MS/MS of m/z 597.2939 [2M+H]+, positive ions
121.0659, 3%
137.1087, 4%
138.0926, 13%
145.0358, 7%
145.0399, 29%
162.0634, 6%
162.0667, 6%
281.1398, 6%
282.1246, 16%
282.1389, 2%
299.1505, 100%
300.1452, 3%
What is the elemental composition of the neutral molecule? C16H18N4O2. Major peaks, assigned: 299.1505 C16H19N4O2+; 282.1246 C16H16N3O2+; 145.0399 C8H5N2O+. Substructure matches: amide, lactam, pyridine. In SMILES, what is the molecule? O=C1CCC(NC(=O)c2cc3cccnc3[nH]2)C(C2CC2)N1. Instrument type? Bruker timsTOF Pro 2. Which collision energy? 40 eV. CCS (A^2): 242.7.
